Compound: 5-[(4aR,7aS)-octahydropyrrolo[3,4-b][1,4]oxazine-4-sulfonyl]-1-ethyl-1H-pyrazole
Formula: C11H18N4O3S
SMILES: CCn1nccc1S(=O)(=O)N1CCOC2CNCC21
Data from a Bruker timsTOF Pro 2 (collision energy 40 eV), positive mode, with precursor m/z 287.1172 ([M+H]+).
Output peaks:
{68.0503, 22.3}
{83.0608, 15.5}
{86.0606, 100.0}
{97.0765, 44.2}
{98.0606, 95.3}
{100.0763, 31.3}
{111.0559, 22.4}
{113.0716, 14.7}
{127.0873, 34.1}
{130.9917, 21.1}
{159.0235, 76.3}
{202.0650, 16.2}
Collision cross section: 166.7
